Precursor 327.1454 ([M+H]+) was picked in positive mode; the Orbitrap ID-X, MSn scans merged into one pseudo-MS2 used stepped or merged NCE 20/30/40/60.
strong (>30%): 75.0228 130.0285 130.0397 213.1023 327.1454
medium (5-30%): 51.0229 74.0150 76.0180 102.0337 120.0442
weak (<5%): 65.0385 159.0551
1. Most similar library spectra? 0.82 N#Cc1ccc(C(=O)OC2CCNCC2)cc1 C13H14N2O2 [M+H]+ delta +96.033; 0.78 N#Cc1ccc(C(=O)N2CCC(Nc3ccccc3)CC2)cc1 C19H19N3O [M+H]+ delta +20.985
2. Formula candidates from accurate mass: C9H20ClFN8O2 (-0.2 ppm), C17H18N4O3 (+0.7 ppm), C15H20F2N4S (+1.4 ppm), C17H26O2S2 (+2.2 ppm), C15H23N2O4P (-4.4 ppm); 24 CHNOPSFCl formulas within 5 ppm
3. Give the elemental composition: C17H18N4O3
4. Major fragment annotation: 213.1023 C13H13N2O+; 159.0551 C9H7N2O+; 130.0285 C8H4NO+; 120.0442 C7H6NO+; 102.0337 C7H4N+; 75.0228 C6H3+; 74.0150 C6H2+; 51.0229 C4H3+
5. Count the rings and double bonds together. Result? 11
6. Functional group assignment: amide; nitrile; benzene ring; piperidine
7. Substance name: 4-{3-[(3-METHYL-1,2,4-OXADIAZOL-5-YL)METHOXY]PIPERIDINE-1-CARBONYL}BENZONITRILE
8. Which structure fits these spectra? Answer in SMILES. Cc1noc(COC2CCCN(C(=O)c3ccc(C#N)cc3)C2)n1
